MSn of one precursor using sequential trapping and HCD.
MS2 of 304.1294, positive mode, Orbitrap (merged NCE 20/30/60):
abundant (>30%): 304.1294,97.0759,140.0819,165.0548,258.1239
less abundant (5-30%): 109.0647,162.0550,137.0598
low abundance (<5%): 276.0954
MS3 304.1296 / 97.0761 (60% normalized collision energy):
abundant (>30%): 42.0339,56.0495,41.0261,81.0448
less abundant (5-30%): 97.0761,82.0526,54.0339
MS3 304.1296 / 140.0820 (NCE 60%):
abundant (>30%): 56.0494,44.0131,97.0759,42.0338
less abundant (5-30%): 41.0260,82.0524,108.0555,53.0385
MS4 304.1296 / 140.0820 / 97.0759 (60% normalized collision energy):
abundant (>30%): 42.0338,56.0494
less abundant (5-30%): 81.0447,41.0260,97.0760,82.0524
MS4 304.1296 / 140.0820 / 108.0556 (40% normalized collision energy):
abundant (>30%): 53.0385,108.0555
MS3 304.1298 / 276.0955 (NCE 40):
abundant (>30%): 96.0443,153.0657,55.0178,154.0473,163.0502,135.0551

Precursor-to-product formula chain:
C15H18N3O4+, minus C10H9NO4 gives C5H9N2+
C15H18N3O4+, minus C9H8O3 gives C6H10N3O+, minus CHNO gives C5H9N2+
C15H18N3O4+, minus C9H8O3 gives C6H10N3O+, minus CH4O gives C5H6N3+
ADDUCT	[M+H]+
FORMULA	C15H17N3O4
SMILES	COc1ccc(C(NC(=O)c2cc(C)nn2C)C(=O)O)cc1
